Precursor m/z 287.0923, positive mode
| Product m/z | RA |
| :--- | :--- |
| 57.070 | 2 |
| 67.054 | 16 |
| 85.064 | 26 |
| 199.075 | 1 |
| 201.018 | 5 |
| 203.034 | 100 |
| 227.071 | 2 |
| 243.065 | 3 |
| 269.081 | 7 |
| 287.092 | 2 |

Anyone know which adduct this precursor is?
[M+H-H2O]+
What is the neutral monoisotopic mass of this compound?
304.0947
Molecular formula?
C16H16O6
Class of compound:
Phenylpropanoids and polyketides > Coumarins and derivatives > Furanocoumarins
Which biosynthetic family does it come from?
Shikimates and Phenylpropanoids; Coumarins; Furocoumarins
Which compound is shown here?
Heraclenol
Which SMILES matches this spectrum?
CC(C)(O)C(O)COc1c2occc2cc2ccc(=O)oc12
Known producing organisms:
Skimmia laureola, Rhadinothamnus rudis, Metrodorea flavida, Decatropis bicolor, among others
MS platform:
Orbitrap ID-X
Energy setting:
20% (normalized)
